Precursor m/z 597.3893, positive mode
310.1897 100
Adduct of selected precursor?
[2M+Na]+
What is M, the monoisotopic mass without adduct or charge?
287.1998
Suggest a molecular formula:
C17H25N3O
Peak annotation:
310.1897 C17H25N3NaO+
Instrument:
Bruker timsTOF Pro 2
CE:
stepped 20/40/60 eV
CCS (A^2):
238.8
